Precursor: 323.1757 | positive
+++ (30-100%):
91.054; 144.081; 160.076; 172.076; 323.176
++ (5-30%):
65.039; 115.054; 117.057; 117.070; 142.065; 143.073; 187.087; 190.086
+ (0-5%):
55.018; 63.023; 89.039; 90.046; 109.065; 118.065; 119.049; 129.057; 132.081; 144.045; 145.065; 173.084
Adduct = [M+H]+
Candidate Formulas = C20H22N2O2 (+0.9 ppm), C13H22N8S (-1.2 ppm), C17H26ClF3 (+2.8 ppm); 16 CHNOPSFCl formulas within 5 ppm
Formula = C20H22N2O2
Fragments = 172.076 C11H10NO+; 160.076 C10H10NO+; 144.081 C10H10N+; 91.054 C7H7+; 65.039 C5H5+
Smiles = Cc1ccc2[nH]c(CNCCCOc3ccccc3)cc(=O)c2c1
Instrument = Orbitrap ID-X, MSn scans merged into one pseudo-MS2
Collision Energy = merged NCE 20/40/45/60
